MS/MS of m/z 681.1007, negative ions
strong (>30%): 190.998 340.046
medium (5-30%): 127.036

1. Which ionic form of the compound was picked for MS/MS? [2M-H]-
2. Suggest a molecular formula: C15H13F2NO4S
3. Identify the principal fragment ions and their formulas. 340.046 C15H12F2NO4S-, 190.998 C7H5F2O2S-
4. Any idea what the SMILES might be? O=C(O)C(NS(=O)(=O)c1cccc(C(F)F)c1)c1ccccc1
5. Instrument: Bruker timsTOF Pro 2
6. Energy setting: stepped 20/40/60 eV
7. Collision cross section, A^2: 233.7
